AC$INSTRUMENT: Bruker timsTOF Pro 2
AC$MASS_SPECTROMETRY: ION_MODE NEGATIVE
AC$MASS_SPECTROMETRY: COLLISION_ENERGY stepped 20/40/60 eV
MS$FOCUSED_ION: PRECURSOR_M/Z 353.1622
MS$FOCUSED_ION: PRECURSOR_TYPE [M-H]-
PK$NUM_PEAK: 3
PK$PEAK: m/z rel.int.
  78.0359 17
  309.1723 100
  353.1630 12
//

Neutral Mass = 354.1692
Formula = C19H22N4O3
Smiles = CCN1CCN(c2ccccc2NC(=O)c2ccc(C(=O)O)nc2)CC1
